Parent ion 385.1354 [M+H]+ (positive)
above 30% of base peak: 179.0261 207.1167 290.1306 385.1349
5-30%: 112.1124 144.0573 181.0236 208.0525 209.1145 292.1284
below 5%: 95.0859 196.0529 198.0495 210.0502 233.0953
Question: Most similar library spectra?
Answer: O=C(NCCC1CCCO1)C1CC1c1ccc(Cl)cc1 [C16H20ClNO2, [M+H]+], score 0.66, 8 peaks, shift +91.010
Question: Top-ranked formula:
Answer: C18H25ClN2O3S
Question: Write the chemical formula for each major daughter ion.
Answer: 290.1306 C17H21ClNO+; 208.0525 C11H11ClNO+; 196.0529 C10H11ClNO+; 179.0261 C10H8ClO+; 112.1124 C7H14N+
Question: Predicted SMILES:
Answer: CS(=O)(=O)NC1CCCCC1CNC(=O)C1CC1c1ccc(Cl)cc1
Question: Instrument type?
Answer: Bruker timsTOF Pro 2
Question: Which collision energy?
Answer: 20 eV
Question: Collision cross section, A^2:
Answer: 195.1
